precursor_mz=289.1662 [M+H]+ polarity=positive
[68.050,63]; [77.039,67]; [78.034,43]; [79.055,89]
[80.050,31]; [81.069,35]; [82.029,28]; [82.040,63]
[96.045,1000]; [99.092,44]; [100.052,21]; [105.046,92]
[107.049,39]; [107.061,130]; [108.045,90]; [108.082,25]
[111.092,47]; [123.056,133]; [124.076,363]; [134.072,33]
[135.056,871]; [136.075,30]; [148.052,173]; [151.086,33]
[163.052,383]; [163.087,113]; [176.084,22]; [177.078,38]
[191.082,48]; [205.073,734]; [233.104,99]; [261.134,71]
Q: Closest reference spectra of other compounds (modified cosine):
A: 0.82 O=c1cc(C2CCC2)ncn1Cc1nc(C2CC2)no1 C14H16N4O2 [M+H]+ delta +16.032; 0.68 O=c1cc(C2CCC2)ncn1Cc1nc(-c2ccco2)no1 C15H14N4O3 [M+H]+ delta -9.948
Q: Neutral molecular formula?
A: C15H20N4O2
Q: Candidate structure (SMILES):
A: CC(C)Cc1noc(Cn2cnc(C3CCC3)cc2=O)n1
Q: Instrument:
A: Bruker timsTOF Pro 2
Q: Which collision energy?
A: 40 eV
Q: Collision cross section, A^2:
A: 176.7
